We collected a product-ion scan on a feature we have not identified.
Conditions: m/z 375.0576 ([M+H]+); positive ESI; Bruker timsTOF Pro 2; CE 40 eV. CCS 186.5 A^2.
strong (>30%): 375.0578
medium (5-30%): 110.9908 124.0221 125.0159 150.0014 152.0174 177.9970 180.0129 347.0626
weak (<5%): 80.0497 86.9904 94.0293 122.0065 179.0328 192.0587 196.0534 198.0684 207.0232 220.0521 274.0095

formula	C18H15ClN2O3S
smiles	O=C(c1cnc(-c2ccco2)s1)N1CCOC(c2cccc(Cl)c2)C1
